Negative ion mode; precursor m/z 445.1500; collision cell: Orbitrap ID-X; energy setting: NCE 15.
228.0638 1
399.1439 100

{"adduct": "[M+HCOO]-", "formula": "C21H19F3N4O", "fragments": "399.1439 C21H18F3N4O-", "smiles": "Cc1nc(C(NC(=O)C2CC2c2ccc(C(F)(F)F)cc2)c2ccccc2)n[nH]1"}
